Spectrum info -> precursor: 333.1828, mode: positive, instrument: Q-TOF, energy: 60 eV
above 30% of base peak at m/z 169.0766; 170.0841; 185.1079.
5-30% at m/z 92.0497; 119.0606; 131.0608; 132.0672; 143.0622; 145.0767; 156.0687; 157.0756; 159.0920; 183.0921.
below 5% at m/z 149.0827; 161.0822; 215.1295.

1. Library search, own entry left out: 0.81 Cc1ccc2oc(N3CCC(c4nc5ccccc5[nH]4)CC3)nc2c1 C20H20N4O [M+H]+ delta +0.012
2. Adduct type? [M+H]+
3. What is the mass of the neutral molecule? 332.1749
4. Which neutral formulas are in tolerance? C19H20N6 (+1.7 ppm), C9H26FN6O4P (+5.4 ppm), C14H26FN4O2P (-6.7 ppm), C14H28F3O3P (+8.2 ppm); 36 CHNOPSFCl formulas within 10 ppm
5. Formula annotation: C19H20N6
6. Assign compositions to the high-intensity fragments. 185.1079 C12H13N2+, 170.0841 C11H10N2+, 169.0766 C11H9N2+, 156.0687 C10H8N2+, 119.0606 C7H7N2+
7. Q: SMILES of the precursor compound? Cc1nnc(N2CCCC(c3nc4ccccc4[nH]3)C2)c(C#N)c1C
